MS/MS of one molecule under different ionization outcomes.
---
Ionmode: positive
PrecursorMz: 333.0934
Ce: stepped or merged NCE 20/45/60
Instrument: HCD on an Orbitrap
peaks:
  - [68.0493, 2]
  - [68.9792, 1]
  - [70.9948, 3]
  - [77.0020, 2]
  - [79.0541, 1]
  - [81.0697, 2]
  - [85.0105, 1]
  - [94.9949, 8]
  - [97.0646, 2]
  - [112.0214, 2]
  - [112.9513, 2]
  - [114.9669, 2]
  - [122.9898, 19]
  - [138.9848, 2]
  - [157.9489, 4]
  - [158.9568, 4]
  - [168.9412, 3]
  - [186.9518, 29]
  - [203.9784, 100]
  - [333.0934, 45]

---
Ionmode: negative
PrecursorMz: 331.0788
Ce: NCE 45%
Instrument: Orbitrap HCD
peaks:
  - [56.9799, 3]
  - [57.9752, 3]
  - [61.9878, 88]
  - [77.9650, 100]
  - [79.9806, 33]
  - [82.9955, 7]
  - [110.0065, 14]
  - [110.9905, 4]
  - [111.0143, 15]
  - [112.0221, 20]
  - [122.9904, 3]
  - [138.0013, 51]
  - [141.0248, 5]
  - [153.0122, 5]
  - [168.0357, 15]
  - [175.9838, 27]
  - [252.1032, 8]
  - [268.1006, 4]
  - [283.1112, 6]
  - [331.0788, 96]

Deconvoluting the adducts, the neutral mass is 332.0861 from 333.0934 as [M+H]+; 332.0861 from 331.0788 as [M-H]-.
Based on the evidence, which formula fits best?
C13H20N2O4S2
Which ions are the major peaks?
from the [M+H]+ precursor, 203.9784 C6H6NO3S2+, 186.9518 C6H3O3S2+, 158.9568 C5H3O2S2+, 122.9898 C6H3OS+, 94.9949 C5H3S+
Suggested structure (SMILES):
Cc1cc(S(N)(=O)=O)sc1C(=O)N(C)CC1CCCOC1
